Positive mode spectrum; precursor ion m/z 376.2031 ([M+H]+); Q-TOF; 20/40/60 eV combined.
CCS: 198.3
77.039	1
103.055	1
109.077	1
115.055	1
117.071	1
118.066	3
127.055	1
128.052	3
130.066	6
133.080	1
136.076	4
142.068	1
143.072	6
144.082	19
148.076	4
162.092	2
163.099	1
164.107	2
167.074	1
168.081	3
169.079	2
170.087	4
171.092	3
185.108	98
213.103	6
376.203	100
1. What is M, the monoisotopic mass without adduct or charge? 375.1947
2. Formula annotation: C23H25N3O2
3. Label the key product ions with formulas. 185.108 C12H13N2+, 144.082 C10H10N+, 130.066 C9H8N+
4. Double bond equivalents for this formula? 13
5. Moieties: amide, methoxy, benzene ring, pyrazole
6. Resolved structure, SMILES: O=C(Cc1c(C)nn(-c2ccccc2)c1C)N1CCCc2cc(OC)ccc21
7. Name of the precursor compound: 2-(3,5-dimethyl-1-phenyl-1H-pyrazol-4-yl)-1-(6-methoxy-1,2,3,4-tetrahydroquinolin-1-yl)ethan-1-one
